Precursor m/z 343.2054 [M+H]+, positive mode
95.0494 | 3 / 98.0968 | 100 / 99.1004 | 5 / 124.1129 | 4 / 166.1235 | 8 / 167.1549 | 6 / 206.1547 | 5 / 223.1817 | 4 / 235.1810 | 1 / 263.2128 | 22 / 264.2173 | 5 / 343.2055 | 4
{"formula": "C17H30N2O3S", "fragments": "263.2128 C16H27N2O+, 166.1235 C10H16NO+, 98.0968 C6H12N+", "smiles": "CCN1CCCC1C1CCCN1C(=O)C1(S(C)(=O)=O)CCCC1", "instrument": "Bruker timsTOF Pro 2", "collision_energy": "40 eV", "ccs": "174.0"}
